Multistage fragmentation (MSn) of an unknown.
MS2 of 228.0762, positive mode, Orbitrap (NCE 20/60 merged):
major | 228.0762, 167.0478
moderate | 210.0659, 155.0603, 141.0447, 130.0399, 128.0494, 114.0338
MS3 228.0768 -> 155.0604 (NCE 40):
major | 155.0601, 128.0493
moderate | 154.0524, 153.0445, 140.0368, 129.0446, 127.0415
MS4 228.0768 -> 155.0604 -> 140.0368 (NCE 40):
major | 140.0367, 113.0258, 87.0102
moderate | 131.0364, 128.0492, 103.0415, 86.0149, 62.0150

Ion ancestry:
C12H10N3O2+ -(C2H3NO2)-> C10H7N2+ -(CH3)-> C9H4N2+
Which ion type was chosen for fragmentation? [M+H]+
Neutral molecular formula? C12H9N3O2
In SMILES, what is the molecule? Cc1cc(C(=O)O)nn1-c1cccc(C#N)c1
